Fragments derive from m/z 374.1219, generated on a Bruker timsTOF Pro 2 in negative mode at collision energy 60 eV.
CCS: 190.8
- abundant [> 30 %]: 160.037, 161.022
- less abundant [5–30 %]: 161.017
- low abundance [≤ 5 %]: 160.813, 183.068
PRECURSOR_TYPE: [M-H]-. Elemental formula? C17H20F3NO5. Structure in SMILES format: C(=O)(COc1ccccc1C(F)(F)F)NCC(C(=O)O)C1CCOCC1.
